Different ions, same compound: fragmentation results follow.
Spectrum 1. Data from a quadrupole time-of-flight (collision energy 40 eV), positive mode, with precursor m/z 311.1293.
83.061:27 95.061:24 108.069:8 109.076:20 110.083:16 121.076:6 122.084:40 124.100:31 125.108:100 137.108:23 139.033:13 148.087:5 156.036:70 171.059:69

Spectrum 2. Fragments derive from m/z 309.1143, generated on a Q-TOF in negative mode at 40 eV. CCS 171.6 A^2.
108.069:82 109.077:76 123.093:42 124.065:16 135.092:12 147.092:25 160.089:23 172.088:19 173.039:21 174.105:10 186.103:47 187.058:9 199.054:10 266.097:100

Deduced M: 310.1220 from 311.1293 as [M+H]+; 310.1216 from 309.1143 as [M-H]-.
{"formula": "C12H18N6O2S", "fragments": "from the [M-H]- precursor, 199.054 C8H11N2O2S-; 173.039 C6H9N2O2S-; 123.093 C7H11N2-; 109.077 C6H9N2-; 108.069 C6H8N2-", "name": "1-cyclopropyl-5-({[1-methyl-5-(propan-2-yl)-1H-imidazol-2-yl]sulfonyl}methyl)-1H-1,2,3,4-tetrazole", "smiles": "CC(C)c1cnc(S(=O)(=O)Cc2nnnn2C2CC2)n1C"}
